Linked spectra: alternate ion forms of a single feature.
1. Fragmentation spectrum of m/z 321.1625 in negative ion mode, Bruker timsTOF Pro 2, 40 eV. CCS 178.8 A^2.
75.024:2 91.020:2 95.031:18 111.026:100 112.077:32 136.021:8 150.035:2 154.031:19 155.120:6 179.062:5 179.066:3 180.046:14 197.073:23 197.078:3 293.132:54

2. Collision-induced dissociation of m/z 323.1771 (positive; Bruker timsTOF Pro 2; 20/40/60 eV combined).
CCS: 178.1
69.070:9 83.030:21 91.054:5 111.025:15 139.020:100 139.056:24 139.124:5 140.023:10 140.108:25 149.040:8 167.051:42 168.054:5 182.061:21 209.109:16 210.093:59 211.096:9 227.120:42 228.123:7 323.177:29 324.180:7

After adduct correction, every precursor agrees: 322.1698 from 321.1625 as [M-H]-; 322.1698 from 323.1771 as [M+H]+.
formula: C17H23FN2O3
fragments: from the [M-H]- precursor, 293.132 C15H18FN2O3-, 197.073 C9H10FN2O2-, 154.031 C7H5FNO2-, 112.077 C6H10NO-, 111.026 C6H4FO-
smiles: CCOc1c(F)cccc1C(=O)NCCNC(=O)C1CCCC1
